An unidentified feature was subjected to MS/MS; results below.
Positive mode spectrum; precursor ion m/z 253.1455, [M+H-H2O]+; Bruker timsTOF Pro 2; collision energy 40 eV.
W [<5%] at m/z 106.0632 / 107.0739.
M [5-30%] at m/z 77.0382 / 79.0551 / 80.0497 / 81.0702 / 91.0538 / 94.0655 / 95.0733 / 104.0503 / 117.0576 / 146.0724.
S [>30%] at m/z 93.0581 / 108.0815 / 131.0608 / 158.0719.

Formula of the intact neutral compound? C15H18N4O
Canonical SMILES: OC1CN(Cc2ncnn2-c2ccccc2)CC12CC2
